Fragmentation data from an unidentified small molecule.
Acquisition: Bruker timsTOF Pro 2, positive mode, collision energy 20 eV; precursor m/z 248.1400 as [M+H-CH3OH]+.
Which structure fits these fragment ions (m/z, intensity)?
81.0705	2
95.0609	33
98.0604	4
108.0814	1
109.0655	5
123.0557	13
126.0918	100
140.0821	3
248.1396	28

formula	C14H21N3O3
smiles	C1(C2CC2)OCCC1NC(=O)C(OC)c1cnn(C)c1
